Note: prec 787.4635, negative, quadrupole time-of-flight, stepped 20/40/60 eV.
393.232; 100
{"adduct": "[2M-H]-", "neutral_mass": "394.2369", "formula": "C23H30N4O2", "fragments": "393.232 C23H29N4O2-"}
